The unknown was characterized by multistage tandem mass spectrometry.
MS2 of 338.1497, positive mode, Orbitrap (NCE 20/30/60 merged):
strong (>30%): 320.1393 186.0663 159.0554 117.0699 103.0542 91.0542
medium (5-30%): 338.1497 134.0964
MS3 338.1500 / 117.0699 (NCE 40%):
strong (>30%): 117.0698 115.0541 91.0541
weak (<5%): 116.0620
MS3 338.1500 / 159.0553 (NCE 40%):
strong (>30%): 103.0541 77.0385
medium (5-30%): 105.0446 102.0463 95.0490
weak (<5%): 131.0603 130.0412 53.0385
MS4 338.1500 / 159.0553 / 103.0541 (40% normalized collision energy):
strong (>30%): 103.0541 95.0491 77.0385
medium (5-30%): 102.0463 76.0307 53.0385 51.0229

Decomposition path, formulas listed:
C19H20N3O3+, minus C10H11N3O3 gives C9H9+
C19H20N3O3+, minus C10H13NO2 gives C9H7N2O+, minus CN2O gives C8H7+
Question: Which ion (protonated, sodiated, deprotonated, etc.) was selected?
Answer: [M+H]+
Question: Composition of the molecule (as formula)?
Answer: C19H19N3O3
Question: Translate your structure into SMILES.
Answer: O=C(Cc1n[nH]c(=O)c2ccccc12)NC(CO)Cc1ccccc1
